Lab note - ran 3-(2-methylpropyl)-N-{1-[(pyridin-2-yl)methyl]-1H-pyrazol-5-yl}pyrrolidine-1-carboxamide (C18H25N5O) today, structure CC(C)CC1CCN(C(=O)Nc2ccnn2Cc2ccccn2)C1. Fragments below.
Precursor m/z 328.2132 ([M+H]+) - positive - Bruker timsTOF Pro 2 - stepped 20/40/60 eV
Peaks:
328.213   3 C18H26N5O+
201.079   100 C10H9N4O+
128.144   19 C8H18N+
92.050   29 C6H6N+
